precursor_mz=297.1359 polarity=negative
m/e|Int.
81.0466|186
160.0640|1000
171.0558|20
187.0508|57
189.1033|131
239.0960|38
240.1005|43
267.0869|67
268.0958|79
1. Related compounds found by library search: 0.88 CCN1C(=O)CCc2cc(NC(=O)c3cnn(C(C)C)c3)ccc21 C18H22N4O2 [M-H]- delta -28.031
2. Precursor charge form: [M-H]-
3. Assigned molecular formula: C16H18N4O2
4. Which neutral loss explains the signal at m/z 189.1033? C5H4N2O
5. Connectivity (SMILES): CCN1C(=O)CCc2cc(NC(=O)c3cnn(C)c3)ccc21
6. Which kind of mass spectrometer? Bruker timsTOF Pro 2
7. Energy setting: 40 eV
8. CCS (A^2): 180.3
